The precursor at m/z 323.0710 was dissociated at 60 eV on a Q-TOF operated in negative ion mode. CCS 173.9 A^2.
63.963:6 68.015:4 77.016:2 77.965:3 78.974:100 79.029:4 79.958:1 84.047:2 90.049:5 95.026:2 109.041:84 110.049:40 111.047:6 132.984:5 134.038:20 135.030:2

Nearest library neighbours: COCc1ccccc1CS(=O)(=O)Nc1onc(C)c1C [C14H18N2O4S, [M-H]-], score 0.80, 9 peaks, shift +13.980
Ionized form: [M-H]-
So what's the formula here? C14H16N2O5S
What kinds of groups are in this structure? ester; methoxy; sulfonamide; benzene ring
Report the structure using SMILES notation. COC(=O)c1cccc(CS(=O)(=O)Nc2onc(C)c2C)c1
